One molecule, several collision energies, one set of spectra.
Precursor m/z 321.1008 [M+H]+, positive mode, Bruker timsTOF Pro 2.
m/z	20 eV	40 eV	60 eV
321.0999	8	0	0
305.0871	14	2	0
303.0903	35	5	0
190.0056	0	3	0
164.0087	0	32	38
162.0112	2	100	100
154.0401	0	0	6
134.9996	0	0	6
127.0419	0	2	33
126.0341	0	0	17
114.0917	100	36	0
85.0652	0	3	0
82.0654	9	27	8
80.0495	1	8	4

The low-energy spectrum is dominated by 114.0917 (C6H12NO+), the high-energy spectrum by 162.0112 (C9H5ClN+).
What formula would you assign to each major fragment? 303.0903 C16H16ClN2O2+, 162.0112 C9H5ClN+, 127.0419 C9H5N+, 126.0341 C9H4N+, 114.0917 C6H12NO+, 82.0654 C5H8N+. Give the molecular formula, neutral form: C16H17ClN2O3. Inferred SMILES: COC1CC(CO)N(C(=O)c2ccc3ccc(Cl)cc3n2)C1.
